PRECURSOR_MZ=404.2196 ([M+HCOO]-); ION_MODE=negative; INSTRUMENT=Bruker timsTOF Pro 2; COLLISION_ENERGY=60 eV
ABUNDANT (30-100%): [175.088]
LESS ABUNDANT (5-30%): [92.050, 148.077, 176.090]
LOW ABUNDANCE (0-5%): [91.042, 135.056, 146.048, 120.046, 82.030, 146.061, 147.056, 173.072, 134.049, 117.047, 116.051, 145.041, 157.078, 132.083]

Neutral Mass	359.2209
Precursor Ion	C21H30N3O5-
Formula	C20H29N3O3
Rdbe	8
Smiles	CC(C)CC1CC(NC(=O)Nc2cccc(C(=O)NC3CC3)c2)CCO1
Name	N-cyclopropyl-3-({[2-(2-methylpropyl)oxan-4-yl]carbamoyl}amino)benzamide
